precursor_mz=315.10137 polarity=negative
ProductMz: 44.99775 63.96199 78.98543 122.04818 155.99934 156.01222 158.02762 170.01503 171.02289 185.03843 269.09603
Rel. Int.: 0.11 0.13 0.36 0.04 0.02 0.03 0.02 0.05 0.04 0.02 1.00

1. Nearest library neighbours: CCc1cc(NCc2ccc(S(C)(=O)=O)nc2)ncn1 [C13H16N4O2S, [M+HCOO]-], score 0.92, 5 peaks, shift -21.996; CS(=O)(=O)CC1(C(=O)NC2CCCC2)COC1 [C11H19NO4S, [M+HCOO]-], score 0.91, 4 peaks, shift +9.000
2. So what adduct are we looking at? [M+HCOO]-
3. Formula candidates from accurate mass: C13H11FN6 (+0.9 ppm), C12H18N2O3S (-2.4 ppm), C10H12F2N6O (-3.3 ppm), C20H14O (-4.8 ppm); 14 CHNOPSFCl formulas within 5 ppm
4. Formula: C12H18N2O3S
5. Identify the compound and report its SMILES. CS(=O)(=O)c1ccc(NCC2(O)CCCC2)nc1
6. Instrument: Orbitrap ID-X
7. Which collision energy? NCE 15/20/60 merged
